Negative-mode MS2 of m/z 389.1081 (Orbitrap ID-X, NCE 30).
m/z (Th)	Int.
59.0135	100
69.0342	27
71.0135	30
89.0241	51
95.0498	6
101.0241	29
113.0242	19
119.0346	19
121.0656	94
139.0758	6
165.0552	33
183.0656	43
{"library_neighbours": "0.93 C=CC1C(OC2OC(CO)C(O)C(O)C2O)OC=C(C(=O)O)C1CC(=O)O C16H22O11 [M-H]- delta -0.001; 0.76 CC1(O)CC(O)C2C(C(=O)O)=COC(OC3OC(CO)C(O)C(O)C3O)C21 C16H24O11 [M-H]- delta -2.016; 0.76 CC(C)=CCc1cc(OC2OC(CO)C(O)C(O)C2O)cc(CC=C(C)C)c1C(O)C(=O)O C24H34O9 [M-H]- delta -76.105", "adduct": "[M-H]-", "formula": "C16H22O11", "fragments": "183.0656 C9H11O4-, 165.0552 C9H9O3-, 121.0656 C8H9O-, 101.0241 C4H5O3-, 89.0241 C3H5O3-, 71.0135 C3H3O2-, 69.0342 C4H5O-, 59.0135 C2H3O2-", "diagnostic_ions": "113.0242 = hexuronic-acid or hexose ring fragment, 59.0135 = acetate or sugar cross-ring ion", "smiles": "C1(O)C(O)C(CO)OC(OC2OC=C(C(=O)O)C3CC(=O)OC(C)C23)C1O", "main_family": "Oleaceae"}
